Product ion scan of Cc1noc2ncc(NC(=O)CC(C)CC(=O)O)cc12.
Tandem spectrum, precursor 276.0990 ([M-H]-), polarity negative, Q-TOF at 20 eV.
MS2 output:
276.0994 (100, C13H14N3O4-), 261.0756 (30, C12H11N3O4-), 258.0882 (17, C13H12N3O3-), 232.1091 (28, C12H14N3O2-), 217.0856 (67), 216.0777 (49, C11H10N3O2-), 190.0984 (16, C10H12N3O-), 190.0626 (72, C9H8N3O2-), 160.0152 (15, C7H2N3O2-), 133.0282 (81)
CCS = 164.8
